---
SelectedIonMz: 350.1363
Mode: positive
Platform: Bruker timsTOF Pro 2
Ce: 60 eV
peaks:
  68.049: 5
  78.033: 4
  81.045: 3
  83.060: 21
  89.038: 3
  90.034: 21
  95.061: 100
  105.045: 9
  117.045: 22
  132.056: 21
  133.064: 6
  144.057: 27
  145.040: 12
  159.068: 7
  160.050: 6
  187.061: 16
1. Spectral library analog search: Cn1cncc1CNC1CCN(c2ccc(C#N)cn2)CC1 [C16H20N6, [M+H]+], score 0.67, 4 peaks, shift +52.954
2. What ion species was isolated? [M+H]+
3. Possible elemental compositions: C17H15N7O2 (+0.9 ppm), C15H20N5O3P (-3.9 ppm), C21H19NO4 (-6.8 ppm), C15H14F3N7 (+7.9 ppm); 70 CHNOPSFCl formulas within 10 ppm
4. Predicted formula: C17H15N7O2
5. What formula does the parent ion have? C17H16N7O2+
6. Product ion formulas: 144.057 C8H6N3+, 132.056 C7H6N3+, 95.061 C5H7N2+
7. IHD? 14
8. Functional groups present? amide; benzene ring; pyrazole
9. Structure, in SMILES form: o1nc(C(=O)Nc2cccc(-c3nnc[nH]3)c2)cc1Cn1cc(C)cn1
